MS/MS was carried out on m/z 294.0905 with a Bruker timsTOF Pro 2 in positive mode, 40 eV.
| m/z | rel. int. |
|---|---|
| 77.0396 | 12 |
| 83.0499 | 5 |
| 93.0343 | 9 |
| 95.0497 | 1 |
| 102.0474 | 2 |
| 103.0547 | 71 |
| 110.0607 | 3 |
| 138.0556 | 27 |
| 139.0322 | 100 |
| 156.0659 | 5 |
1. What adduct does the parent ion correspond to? [M+H]+
2. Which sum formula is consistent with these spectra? C15H16ClNO3
3. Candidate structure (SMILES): Cc1cc(CO)oc1C(=O)NC(C)c1ccc(Cl)cc1
4. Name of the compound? N-[(1R)-1-(4-chlorophenyl)ethyl]-5-(hydroxymethyl)-3-methylfuran-2-carboxamide
